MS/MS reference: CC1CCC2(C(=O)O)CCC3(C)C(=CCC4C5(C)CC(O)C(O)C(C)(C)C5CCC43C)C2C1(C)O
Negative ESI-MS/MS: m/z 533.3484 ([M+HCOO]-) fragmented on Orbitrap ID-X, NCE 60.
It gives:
mz = [71.0498, 423.3278, 467.3151, 469.3316, 487.3416];
intensity = [20, 16, 21, 100, 52];
ann = ["C4H7O-", "C29H43O2-", "", "C30H45O4-", "C30H47O5-"]
